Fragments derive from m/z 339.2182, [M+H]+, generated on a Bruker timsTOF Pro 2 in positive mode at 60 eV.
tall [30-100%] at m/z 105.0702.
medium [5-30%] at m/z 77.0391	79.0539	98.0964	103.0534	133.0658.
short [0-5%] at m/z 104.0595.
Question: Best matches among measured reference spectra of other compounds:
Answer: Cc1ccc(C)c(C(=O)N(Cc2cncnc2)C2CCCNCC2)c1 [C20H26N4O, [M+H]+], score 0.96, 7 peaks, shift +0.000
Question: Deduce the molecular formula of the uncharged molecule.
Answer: C20H26N4O
Question: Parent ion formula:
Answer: C20H27N4O+
Question: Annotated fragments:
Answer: 105.0702 C8H9+, 104.0595 C8H8+, 103.0534 C8H7+, 98.0964 C6H12N+, 79.0539 C6H7+, 77.0391 C6H5+
Question: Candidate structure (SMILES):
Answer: Cc1cccc(C(=O)N(Cc2cncnc2)C2CCCNCC2)c1C
